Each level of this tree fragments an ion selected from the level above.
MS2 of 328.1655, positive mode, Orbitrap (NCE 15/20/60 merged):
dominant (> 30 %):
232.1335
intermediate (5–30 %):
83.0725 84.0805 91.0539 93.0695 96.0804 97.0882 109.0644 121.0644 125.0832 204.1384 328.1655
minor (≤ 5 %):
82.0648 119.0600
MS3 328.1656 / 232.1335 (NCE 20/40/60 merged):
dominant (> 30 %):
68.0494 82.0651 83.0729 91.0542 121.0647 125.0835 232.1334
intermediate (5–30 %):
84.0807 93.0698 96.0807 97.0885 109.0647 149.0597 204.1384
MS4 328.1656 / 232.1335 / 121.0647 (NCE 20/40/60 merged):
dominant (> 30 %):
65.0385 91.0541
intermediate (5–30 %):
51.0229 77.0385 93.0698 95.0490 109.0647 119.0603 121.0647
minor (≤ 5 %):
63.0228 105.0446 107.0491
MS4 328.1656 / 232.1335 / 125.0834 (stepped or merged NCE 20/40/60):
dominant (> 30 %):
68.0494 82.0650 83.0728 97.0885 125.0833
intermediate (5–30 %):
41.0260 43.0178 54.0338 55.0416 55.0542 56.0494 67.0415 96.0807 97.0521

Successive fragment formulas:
C18H22N3O3+, minus C4H4N2O gives C14H18NO2+, minus C6H9NO gives C8H9O+
C18H22N3O3+, minus C4H4N2O gives C14H18NO2+, minus C7H7O gives C7H11NO+
Adduct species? [M+H]+. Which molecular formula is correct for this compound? C18H21N3O3. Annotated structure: C1(Oc2ccncn2)CCCN(C(=O)COc2ccccc2C)C1.
